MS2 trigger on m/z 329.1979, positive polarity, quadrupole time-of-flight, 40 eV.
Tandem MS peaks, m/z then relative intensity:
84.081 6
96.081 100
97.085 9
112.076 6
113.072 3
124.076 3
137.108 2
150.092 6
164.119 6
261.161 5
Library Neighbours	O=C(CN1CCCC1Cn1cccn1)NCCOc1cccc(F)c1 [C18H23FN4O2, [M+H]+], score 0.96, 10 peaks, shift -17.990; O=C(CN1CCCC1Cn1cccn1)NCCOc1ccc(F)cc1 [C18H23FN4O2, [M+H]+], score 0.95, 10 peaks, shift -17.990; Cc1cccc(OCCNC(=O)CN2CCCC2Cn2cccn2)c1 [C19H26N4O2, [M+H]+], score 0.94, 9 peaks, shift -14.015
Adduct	[M+H]+
Formula	C18H24N4O2
Smiles	O=C(CN1CCCC1Cn1cccn1)NCCOc1ccccc1
